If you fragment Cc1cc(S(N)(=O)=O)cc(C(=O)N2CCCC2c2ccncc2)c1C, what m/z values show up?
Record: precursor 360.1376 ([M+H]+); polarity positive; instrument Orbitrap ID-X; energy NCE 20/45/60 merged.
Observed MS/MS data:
- intense, above 30% of base peak: 212.038 252.139 360.137
- moderate, 5-30%: 80.049 120.081 121.065 184.043 253.134
